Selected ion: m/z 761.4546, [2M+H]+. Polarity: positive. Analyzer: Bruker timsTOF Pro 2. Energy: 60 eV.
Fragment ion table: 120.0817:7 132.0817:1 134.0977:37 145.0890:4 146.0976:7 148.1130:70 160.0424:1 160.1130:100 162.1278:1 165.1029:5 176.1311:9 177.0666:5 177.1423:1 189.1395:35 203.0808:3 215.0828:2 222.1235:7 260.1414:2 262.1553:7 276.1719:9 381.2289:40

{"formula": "C22H28N4O2", "groups": "amide, tertiary amine, aniline nitrogen, benzene ring", "smiles": "CC1CN(C)c2ccccc2CN1CC(=O)Nc1cccc(C(=O)N(C)C)c1"}
